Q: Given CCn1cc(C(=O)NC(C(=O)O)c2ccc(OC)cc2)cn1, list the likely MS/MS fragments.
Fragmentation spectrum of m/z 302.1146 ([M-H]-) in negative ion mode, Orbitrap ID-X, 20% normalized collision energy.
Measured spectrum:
STRONG [> 30 %]: 258.125 [C14H16N3O2-], 95.061 [C5H7N2-] | MEDIUM [5–30 %]: 67.030 [C3H3N2-]
